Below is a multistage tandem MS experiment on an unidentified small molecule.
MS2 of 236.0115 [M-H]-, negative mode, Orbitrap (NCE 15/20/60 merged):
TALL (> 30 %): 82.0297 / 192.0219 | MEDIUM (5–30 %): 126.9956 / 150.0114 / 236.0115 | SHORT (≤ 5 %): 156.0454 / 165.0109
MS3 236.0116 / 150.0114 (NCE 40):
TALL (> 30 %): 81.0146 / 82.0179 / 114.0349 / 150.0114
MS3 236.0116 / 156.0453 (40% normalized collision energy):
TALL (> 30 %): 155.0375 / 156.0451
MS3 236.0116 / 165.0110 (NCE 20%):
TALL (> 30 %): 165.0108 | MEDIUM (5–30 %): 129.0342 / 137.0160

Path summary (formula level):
C11H7ClNO3-, minus C3H2O3 gives C8H5ClN-
C11H7ClNO3-, minus CHClO2 gives C10H6NO-
formula: C11H8ClNO3
smiles: Cc1onc(-c2ccccc2Cl)c1C(=O)O
